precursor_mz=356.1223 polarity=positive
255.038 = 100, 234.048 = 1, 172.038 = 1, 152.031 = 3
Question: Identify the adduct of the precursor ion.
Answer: [M+H]+
Question: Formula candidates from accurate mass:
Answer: C11H14FN9O4 (-0.7 ppm), C16H16F3N3O3 (+1.8 ppm), C14H27ClNO3PS (+3.5 ppm), C17H23FNO2PS (-5.9 ppm); 87 CHNOPSFCl formulas within 10 ppm
Question: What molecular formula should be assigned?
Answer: C16H16F3N3O3
Question: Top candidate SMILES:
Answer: O=C(NCC1CCOC1)c1nn(-c2ccccc2C(F)(F)F)cc1O
Question: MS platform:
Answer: Bruker timsTOF Pro 2
Question: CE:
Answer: 40 eV
Question: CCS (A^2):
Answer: 176.4
